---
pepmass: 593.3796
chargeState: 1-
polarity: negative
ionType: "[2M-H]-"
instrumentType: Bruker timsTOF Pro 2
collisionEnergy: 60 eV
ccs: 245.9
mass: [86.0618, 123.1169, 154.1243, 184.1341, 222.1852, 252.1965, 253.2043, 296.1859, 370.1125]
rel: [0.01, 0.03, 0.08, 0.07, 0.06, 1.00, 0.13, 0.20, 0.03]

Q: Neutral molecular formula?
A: C16H27NO4
Q: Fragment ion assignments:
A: 296.1859 C16H26NO4-; 252.1965 C15H26NO2-; 154.1243 C9H16NO-
Q: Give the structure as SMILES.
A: CC(C)(CC1CCOCC1)C(=O)N1CCCC(C(=O)O)C1
